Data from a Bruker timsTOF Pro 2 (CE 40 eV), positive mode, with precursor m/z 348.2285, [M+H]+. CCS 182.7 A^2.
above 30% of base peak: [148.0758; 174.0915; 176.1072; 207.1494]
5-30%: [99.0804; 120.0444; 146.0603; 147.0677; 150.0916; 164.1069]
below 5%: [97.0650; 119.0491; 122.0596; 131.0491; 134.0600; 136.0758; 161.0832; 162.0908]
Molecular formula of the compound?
C19H29N3O3
Connectivity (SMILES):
CCN1CC(CN(C)C(=O)NC(C)C2CCCO2)Oc2ccccc21
Known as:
1-[(4-ethyl-3,4-dihydro-2H-1,4-benzoxazin-2-yl)methyl]-1-methyl-3-[1-(oxolan-2-yl)ethyl]urea
